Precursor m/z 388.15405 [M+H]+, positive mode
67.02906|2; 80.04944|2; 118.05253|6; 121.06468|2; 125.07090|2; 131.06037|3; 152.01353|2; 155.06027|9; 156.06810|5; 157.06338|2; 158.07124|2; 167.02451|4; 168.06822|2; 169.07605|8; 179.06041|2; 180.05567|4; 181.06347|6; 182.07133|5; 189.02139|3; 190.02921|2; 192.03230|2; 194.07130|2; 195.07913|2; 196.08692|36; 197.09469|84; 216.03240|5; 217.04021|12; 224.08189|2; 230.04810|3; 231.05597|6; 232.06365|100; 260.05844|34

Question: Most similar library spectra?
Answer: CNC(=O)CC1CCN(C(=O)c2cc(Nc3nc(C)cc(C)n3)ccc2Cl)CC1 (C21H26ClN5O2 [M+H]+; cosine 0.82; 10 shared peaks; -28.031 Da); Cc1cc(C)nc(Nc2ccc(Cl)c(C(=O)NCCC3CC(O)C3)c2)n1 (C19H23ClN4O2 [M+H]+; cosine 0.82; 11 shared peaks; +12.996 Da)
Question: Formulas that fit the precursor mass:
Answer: C16H31ClFNO2S2 (-0.3 ppm), C15H23FN5O4P (-1.0 ppm), C19H22ClN5O2 (+1.5 ppm), C11H20F3N7O5 (-2.7 ppm); 52 CHNOPSFCl formulas within 5 ppm
Question: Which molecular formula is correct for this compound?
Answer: C19H22ClN5O2
Question: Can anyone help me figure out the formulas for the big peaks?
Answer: 232.06365 C12H11ClN3+, 197.09469 C12H11N3+, 196.08692 C12H10N3+
Question: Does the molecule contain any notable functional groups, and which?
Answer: amide; lactam; aniline nitrogen; benzene ring; pyrimidine; aryl chloride
Question: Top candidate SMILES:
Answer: Cc1cc(C)nc(Nc2ccc(Cl)c(C(=O)N(C)C3CCN(C)C3=O)c2)n1
Question: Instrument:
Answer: Orbitrap ID-X, MSn scans merged into one pseudo-MS2
Question: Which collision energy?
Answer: stepped or merged NCE 20/30/40/60
